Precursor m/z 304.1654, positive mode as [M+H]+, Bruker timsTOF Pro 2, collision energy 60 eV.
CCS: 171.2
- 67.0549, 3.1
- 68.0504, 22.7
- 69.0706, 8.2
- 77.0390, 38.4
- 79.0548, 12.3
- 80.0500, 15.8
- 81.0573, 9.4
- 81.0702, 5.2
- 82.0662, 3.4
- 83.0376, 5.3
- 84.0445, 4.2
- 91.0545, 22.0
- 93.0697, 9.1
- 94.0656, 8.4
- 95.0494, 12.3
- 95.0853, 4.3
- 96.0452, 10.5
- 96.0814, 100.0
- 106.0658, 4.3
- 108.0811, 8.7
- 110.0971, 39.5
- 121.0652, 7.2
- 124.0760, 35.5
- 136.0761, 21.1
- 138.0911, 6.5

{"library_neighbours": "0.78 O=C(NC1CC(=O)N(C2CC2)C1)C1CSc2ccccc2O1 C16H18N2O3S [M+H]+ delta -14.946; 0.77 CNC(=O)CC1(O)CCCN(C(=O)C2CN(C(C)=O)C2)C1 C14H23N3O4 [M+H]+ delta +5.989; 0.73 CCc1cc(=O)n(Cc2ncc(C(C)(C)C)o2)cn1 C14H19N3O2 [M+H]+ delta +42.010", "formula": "C16H21N3O3", "fragments": "136.0761 C8H10NO+; 124.0760 C7H10NO+; 110.0971 C7H12N+; 96.0814 C6H10N+; 91.0545 C7H7+; 80.0500 C5H6N+; 77.0390 C6H5+; 68.0504 C4H6N+", "smiles": "O=C(NC1CC(=O)N(C2CC2)C1)N1CCCc2occc2C1"}
